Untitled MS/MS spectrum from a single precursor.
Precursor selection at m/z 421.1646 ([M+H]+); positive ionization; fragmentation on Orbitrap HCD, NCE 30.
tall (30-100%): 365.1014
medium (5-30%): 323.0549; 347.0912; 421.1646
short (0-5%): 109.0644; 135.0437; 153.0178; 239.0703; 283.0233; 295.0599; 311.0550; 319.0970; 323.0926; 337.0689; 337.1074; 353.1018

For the [M+H]+ case the neutral comes to 421.1646 - 1.0073 = 420.1573 Da.
Entry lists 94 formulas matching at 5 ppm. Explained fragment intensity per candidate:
C25H24O6 +0.1 ppm, 97%
C16H26FN4O6P -0.2 ppm, 97%
C13H25ClN10O2S +0.5 ppm, 97%
C23H26F2O3S +0.6 ppm, 97%
C15H22F2N6O6 +1.0 ppm, 97%
Candidate C25H24O6 preferred (+0.1 ppm, RDBE 14); candidates such as C23H26F2O3S achieve the same coverage only with more heteroatom kinds.
The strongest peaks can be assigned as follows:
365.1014 C21H17O6+, loss of butene (C4H8)
347.0912 C21H15O5+, loss of C4H10O
337.1074 C20H17O5+, loss of C5H8O
323.0549 C18H11O6+, loss of C7H14
295.0599 C17H11O5+, loss of C8H14O
The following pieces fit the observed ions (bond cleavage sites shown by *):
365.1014 *Cc1c(-c2ccc(O)c3c2OC(C)(C)C=C3)oc2cc(O)cc(O)c2c1=O
337.1074 *c1c(O)ccc(-c2oc3cc(O)cc(O)c3c(=O)c2CC=C(C)C)c1*
Confirmed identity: Kuwanon A, C25H24O6, CC(C)=CCc1c(-c2ccc(O)c3c2OC(C)(C)C=C3)oc2cc(O)cc(O)c2c1=O
